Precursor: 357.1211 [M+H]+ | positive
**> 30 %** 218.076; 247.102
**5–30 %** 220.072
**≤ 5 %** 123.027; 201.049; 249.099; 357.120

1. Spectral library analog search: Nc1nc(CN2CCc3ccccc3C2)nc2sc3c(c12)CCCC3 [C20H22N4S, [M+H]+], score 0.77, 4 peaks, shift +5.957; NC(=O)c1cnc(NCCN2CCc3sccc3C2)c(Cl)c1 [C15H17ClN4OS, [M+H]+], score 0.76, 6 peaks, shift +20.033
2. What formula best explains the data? C18H20N4S2
3. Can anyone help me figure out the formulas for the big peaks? 247.102 C12H15N4S+; 218.076 C11H12N3S+
4. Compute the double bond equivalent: 11
5. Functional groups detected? tertiary amine, thiophene, pyrimidine
6. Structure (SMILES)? Nc1nc(CN2CCc3sccc3C2)nc2sc3c(c12)CCCC3
7. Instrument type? Bruker timsTOF Pro 2
8. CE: 40 eV
9. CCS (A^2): 187.5
